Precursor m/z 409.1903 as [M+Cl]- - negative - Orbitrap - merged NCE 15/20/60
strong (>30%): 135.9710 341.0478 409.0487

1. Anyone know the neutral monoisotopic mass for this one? 374.2206
2. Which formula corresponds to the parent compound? C21H30N2O4
3. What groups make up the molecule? amide, methoxy, benzene ring, pyrrolidine
4. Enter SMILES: O(C)c1ccc(C(=O)N2CCCC2C(=O)NCC2CCOC2C(C)C)cc1
